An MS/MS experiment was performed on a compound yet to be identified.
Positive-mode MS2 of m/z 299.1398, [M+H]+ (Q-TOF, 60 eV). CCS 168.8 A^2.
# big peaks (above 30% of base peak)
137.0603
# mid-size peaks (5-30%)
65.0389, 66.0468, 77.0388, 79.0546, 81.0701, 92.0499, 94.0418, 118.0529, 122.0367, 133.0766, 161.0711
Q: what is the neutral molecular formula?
C17H18N2O3
What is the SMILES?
CCc1cc(C)c(C(=O)N2CC(=O)N(C)c3ccccc32)o1
